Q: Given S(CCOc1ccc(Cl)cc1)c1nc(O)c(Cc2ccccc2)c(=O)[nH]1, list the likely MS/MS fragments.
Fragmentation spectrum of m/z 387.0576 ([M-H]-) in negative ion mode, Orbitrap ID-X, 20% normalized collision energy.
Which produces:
259.054 -> I=100; 126.995 -> I=26 "C6H4ClO-"; 155.061 -> I=10 "C10H7N2-"; 201.066 -> I=2
